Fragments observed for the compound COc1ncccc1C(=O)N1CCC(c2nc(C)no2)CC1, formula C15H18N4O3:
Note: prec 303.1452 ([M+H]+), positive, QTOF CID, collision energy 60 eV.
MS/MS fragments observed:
78.0340	100 = C5H4N+
80.0497	21 = C5H6N+
93.0211	5
106.0288	11 = C6H4NO+
108.0447	19 = C6H6NO+
136.0397	37 = C7H6NO2+
